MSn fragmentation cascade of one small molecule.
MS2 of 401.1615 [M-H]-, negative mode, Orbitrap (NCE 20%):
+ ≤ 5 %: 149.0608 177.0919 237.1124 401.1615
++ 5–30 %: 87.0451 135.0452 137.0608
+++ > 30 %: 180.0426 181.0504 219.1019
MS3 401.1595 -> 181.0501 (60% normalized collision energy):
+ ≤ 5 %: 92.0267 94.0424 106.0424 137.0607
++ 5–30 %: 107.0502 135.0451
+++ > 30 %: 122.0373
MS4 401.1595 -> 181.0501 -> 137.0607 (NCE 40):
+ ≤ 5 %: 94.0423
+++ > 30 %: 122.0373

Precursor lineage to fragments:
C22H25O7- -(C13H16O3)-> C9H9O4- -(CO2)-> C8H9O2-
Question: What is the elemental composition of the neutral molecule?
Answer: C22H26O7
Question: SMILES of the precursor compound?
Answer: CCCC1=CC2=C(CO1)C(=O)C(C)(OC(=O)c1c(C)cc(OC)cc1O)C(O)C2
